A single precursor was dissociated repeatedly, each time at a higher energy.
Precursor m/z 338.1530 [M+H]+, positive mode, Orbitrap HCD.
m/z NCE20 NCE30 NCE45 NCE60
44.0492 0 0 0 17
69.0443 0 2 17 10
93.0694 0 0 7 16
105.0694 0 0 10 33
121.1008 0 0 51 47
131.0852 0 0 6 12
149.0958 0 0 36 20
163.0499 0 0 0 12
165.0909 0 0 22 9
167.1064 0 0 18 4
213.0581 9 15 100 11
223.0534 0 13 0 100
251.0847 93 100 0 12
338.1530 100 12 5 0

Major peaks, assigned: 213.0581 C10H13O3S+, 149.0958 C10H13O+, 131.0852 C10H11+, 121.1008 C9H13+, 105.0694 C8H9+, 93.0694 C7H9+, 69.0443 C3H5N2+, 44.0492 C2H6N+
Predicted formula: C16H23N3O3S
Best-matching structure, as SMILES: CCOc1ccc(S(=O)(=O)NCCCn2ccnc2)c(C)c1C
Chemical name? 4-ethoxy-N-[3-(1H-imidazol-1-yl)propyl]-2,3-dimethylbenzene-1-sulfonamide
